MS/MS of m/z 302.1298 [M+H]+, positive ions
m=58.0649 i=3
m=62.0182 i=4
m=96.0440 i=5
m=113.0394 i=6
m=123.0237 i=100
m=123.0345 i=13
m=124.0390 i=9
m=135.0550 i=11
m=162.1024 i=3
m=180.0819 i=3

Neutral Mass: 301.1227
Formula: C16H16FN3O2
Fragments: 135.0550 C7H7N2O+, 123.0237 C7H4FO+, 58.0649 C3H8N+
Groups: amide; benzene ring; pyridine; aryl fluoride
Smiles: O=C(NCCCNC(=O)c1ccccn1)c1ccc(F)cc1
Instrument: Orbitrap ID-X
Collision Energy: NCE 60
